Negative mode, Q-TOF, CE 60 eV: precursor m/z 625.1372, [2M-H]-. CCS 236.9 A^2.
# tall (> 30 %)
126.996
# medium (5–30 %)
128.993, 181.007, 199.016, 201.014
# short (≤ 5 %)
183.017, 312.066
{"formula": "C14H16ClNO5", "smiles": "CC(Oc1ccccc1Cl)C(=O)N1CCOCC1C(=O)O"}
